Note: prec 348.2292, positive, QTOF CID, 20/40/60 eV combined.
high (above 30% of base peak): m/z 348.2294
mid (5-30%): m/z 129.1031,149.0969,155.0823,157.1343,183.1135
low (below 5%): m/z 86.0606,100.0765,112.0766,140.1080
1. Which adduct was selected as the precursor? [M+H]+
2. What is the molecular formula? C19H29N3O3
3. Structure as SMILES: Cc1cc(CCNC(=O)N2CCC(N3CCOCC3)C2)cc(C)c1O
